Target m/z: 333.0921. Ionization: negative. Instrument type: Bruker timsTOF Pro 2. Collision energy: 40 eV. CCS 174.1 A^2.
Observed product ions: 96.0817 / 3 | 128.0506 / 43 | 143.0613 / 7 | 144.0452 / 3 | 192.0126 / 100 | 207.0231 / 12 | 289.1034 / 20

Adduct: [M-H]-
Fragments: 289.1034 C15H17N2O2S-, 207.0231 C9H7N2O2S-, 192.0126 C9H6NO2S-, 128.0506 C9H6N-, 96.0817 C6H10N-
Formula: C16H18N2O4S
Rdbe: 9
Name: 3-ethyl-1-(quinoline-5-sulfonyl)pyrrolidine-3-carboxylic acid
Smiles: CCC1(C(=O)O)CCN(S(=O)(=O)c2cccc3ncccc23)C1
